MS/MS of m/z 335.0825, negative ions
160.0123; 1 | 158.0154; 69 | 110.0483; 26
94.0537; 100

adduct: [M-H]-
formula: C14H16N4O4S
smiles: Cc1n[nH]c(C)c1S(=O)(=O)N1CC(C(N)=O)Oc2ccccc21
name: 4-[(3,5-dimethyl-1H-pyrazol-4-yl)sulfonyl]-3,4-dihydro-2H-1,4-benzoxazine-2-carboxamide
instrument: Bruker timsTOF Pro 2
collision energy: 40 eV
ccs: 165.6
